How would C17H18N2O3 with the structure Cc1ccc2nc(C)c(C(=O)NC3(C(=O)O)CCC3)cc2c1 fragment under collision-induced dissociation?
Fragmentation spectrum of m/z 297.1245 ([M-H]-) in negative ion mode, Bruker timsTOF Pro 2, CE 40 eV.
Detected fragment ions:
156.082 100 C11H10N-
210.080 14 C13H10N2O-
225.103 13 C14H13N2O-
CCS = 180.6
